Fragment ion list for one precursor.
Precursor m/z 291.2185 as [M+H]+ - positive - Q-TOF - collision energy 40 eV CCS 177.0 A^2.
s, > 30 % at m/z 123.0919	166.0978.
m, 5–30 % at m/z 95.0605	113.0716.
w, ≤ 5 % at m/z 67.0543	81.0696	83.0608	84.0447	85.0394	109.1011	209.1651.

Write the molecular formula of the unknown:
C16H26N4O
Report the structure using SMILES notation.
Cc1cnn(CCCNC(=O)NCC(C2CC2)C2CC2)c1
